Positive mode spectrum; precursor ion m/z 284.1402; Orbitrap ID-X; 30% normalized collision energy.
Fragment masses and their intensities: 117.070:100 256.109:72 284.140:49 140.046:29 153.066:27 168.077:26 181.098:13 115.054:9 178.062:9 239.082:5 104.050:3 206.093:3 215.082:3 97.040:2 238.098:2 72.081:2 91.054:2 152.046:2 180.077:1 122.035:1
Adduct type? [M+H]+
Chemical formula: C16H17N3O2
Putative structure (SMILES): CCOC(=O)c1cnc(NC2(c3ccccc3)CC2)nc1
